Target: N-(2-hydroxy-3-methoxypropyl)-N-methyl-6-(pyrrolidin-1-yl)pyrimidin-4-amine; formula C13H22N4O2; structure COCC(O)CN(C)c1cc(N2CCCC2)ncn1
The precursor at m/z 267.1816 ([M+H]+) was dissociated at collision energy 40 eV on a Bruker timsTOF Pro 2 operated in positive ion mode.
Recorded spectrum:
m/z 121.077; 209 / 137.082; 107 C6H9N4+ / 149.092; 545 / 163.098; 122 C8H11N4+ / 164.107; 169 / 177.114; 999 C9H13N4+ / 179.130; 539 C9H15N4+ / 191.130; 911 C10H15N4+ / 201.114; 110 C11H13N4+ / 202.122; 102 / 203.130; 233 C11H15N4+ / 217.146; 429 C12H17N4+ / 235.156; 256 C12H19N4O+ / 249.172; 225 C13H21N4O+ / 265.166; 166 / 267.182; 875 C13H23N4O2+
